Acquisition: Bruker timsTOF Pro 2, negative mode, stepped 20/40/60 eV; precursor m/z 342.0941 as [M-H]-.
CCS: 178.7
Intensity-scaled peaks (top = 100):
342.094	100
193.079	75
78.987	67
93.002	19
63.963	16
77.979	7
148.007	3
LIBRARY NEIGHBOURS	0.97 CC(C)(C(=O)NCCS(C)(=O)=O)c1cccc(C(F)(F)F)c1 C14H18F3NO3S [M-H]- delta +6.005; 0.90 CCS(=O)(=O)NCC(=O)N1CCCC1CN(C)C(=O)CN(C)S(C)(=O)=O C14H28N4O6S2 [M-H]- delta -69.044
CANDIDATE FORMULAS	C16H22ClNO3S (+1.4 ppm), C14H24ClF2NS2 (+2.0 ppm), C12H20F3N3OS2 (+4.0 ppm), C11H22NO9P (-5.4 ppm), C17H17N3O3S (+6.7 ppm); 77 CHNOPSFCl formulas within 10 ppm
FORMULA	C16H22ClNO3S
SMILES	CS(=O)(=O)CCNC(=O)C1(c2cccc(Cl)c2)CCCCC1
